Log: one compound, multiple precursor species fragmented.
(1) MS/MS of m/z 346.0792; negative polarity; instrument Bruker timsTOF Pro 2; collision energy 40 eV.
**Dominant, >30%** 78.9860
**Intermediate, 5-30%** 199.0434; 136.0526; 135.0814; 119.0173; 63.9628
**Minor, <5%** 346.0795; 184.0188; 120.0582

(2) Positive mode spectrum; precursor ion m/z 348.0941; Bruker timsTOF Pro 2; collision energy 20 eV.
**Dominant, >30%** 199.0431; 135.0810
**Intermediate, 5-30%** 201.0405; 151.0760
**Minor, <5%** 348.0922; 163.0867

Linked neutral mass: 347.0865 from 346.0792 as [M-H]-, 347.0868 from 348.0941 as [M+H]+
Formula	C14H21NO5S2
Fragments	from the [M+H]+ precursor, 199.0431 C9H11O3S+, 135.0810 C9H11O+
Smiles	Cc1cc(S(=O)(=O)NCC2(S(C)(=O)=O)CC2)c(C)cc1OC
